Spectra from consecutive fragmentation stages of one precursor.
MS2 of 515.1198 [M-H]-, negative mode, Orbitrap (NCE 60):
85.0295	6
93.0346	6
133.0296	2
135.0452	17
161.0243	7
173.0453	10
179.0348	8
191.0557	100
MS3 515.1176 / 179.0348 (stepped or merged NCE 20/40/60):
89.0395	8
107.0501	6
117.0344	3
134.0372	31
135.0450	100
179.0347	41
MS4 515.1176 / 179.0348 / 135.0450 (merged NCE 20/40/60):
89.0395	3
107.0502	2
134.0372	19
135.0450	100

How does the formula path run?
C25H23O12-, minus C16H16O8 gives C9H7O4-, minus CO2 gives C8H7O2-
{"formula": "C25H24O12", "np_class": "Shikimates and Phenylpropanoids; Phenylpropanoids (C6-C3); Cinnamic acids and derivatives", "smiles": "O=C(C=Cc1ccc(O)c(O)c1)OC1CC(OC(=O)C=Cc2ccc(O)c(O)c2)(C(=O)O)CC(O)C1O", "name": "Cynarin", "main_family": "Asteraceae"}
